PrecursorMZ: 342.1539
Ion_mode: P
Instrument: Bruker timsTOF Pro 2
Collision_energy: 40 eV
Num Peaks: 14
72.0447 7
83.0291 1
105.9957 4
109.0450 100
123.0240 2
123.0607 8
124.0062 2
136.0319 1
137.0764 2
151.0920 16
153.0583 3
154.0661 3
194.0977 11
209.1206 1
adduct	[M+H]+
neutral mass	341.1461
formula	C17H24FNO3S
precursor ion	C17H25FNO3S+
fragments	194.0977 C11H13FNO+; 151.0920 C10H12F+; 109.0450 C7H6F+
diagnostic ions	109.0450 = fluorobenzyl
groups	amide; sulfone; benzene ring; aryl fluoride
smiles	c1ccc(F)cc1C(C)(C)CNC(=O)CS(=O)(=O)C1CCCC1
